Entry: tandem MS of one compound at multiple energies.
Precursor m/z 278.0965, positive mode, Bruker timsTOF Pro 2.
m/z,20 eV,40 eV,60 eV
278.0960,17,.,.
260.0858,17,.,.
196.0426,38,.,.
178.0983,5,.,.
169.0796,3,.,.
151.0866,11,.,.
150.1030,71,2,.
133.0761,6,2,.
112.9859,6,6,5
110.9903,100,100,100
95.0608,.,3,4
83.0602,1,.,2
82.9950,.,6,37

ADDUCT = [M+H]+
FORMULA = C13H15N3O2S
NAME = N-[(2R,3S)-2-(1-methyl-1H-pyrazol-4-yl)oxolan-3-yl]thiophene-3-carboxamide
SMILES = C1COC(c2cnn(C)c2)C1NC(=O)c1ccsc1
